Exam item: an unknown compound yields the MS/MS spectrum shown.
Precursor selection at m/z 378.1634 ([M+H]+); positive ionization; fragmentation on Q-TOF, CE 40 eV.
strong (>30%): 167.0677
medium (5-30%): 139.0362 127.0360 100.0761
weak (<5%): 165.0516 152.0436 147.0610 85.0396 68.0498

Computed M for [M+H]+: 378.1634 - 1.0073 = 377.1561
Q: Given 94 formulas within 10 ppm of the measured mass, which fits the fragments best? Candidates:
C16H22F3N3O4 -0.3 ppm, 100%
C14H19N9O4 +0.3 ppm, 100%
C19H21F2N3O3 +2.7 ppm, 100%
C17H18F3N7 -3.9 ppm, 100%
Candidates C19H21F2N3O3 and C14H19N9O4 share identical fragment coverage; final call C19H21F2N3O3 (+2.7 ppm, RDBE 10).
Formulas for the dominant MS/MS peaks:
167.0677 C10H9F2+, loss of C9H13N3O3
139.0362 C8H5F2+, loss of C11H17N3O3
127.0360 C7H5F2+, loss of C12H17N3O3
100.0761 C5H10NO+, loss of C14H12F2N2O2
68.0498 C4H6N+, loss of C15H16F2N2O3
Fragments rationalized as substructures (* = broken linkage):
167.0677 *C1(c2ccc(F)cc2F)CCC1
100.0761 *C1CC(OC)CN1*
Identified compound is 2-[(2R,4S)-1-[1-(2,4-difluorophenyl)cyclobutanecarbonyl]-4-methoxypyrrolidin-2-yl]-5-methyl-1,3,4-oxadiazole; C19H21F2N3O3; COC1CC(c2nnc(C)o2)N(C(=O)C2(c3ccc(F)cc3F)CCC2)C1
